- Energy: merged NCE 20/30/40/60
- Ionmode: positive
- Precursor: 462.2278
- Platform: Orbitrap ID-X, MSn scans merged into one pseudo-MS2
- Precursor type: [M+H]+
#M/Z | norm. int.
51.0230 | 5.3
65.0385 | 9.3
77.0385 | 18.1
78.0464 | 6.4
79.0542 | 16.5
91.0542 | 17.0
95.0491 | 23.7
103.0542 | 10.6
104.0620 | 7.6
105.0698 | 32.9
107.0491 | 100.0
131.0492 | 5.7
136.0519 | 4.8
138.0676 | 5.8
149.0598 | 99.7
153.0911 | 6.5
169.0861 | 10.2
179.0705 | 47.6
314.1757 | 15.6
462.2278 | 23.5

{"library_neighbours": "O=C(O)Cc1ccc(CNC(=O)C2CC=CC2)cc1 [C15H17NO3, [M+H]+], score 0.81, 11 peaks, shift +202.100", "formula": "C28H31NO5", "precursor_ion": "C28H32NO5+", "fragments": "179.0705 C10H11O3+; 149.0598 C9H9O2+; 107.0491 C7H7O+", "smiles": "COc1cc(C(=O)N(CCCc2ccccc2)Cc2ccc(CC(=O)O)cc2)cc(OC)c1C"}
